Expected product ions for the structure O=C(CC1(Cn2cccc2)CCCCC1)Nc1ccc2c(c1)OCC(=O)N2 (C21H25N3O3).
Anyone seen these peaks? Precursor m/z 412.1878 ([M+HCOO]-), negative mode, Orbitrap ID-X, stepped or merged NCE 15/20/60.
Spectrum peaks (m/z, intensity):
366.180 100
66.034 56
135.055 24
121.040 17
148.027 8
271.143 7
163.050 5
324.170 5
338.185 4
133.040 4
299.138 3
162.042 2
